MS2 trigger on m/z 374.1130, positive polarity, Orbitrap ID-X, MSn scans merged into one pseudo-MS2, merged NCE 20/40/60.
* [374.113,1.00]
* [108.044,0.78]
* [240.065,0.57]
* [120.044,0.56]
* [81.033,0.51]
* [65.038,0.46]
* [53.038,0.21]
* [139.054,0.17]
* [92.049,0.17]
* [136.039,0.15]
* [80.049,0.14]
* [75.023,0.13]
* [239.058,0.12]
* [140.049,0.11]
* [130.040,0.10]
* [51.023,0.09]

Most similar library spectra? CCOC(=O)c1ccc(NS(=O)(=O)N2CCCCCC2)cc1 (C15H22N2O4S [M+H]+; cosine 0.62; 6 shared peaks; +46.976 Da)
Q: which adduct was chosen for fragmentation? [M+H]+
Calc. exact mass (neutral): 373.1063
Which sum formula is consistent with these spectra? C21H15N3O4
MS2 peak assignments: 130.040 C7H4N3+; 75.023 C6H3+; 65.038 C5H5+
What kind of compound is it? Triazoles
Suggested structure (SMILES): O=C(O)c1ccc(-n2nc(-c3ccccc3O)nc2-c2ccccc2O)cc1
What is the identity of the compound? Deferasirox
